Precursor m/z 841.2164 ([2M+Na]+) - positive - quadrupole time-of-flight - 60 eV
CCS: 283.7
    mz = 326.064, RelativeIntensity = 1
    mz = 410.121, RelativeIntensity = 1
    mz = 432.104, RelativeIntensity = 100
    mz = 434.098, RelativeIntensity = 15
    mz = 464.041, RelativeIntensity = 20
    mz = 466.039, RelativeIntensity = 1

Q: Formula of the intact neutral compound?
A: C18H23N3O4S2
